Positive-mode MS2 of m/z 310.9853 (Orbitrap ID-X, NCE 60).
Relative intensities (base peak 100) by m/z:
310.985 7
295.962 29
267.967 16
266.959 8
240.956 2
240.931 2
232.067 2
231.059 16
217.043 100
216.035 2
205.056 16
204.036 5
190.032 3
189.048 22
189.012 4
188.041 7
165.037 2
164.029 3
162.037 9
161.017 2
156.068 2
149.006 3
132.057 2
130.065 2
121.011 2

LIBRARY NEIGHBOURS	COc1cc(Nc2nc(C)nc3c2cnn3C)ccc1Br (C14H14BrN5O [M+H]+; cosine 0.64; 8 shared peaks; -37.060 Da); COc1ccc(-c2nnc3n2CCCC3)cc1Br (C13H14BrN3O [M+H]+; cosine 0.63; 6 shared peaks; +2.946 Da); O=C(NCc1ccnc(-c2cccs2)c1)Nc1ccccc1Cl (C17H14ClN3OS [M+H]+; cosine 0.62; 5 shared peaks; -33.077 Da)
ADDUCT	[M+H]+
FORMULA	C12H11BrN2OS
FRAGMENTS	295.962 C11H9BrN2OS+; 217.043 C11H9N2OS+; 189.048 C10H9N2S+
NEUTRAL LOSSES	CH3 (a methyl radical) to 295.962
SMILES	C1CN=C2SC=C(c3ccc(OC)c(Br)c3)N12
